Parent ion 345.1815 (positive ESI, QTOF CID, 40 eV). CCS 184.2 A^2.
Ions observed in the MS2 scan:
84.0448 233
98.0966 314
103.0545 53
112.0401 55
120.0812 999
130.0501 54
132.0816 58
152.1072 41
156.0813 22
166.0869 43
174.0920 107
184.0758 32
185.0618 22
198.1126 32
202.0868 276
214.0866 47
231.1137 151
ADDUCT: [M+H]+
FORMULA: C19H24N2O4
SMILES: O=C(NC(Cc1ccccc1)C(=O)O)C1CC(=O)N(C2CCCC2)C1
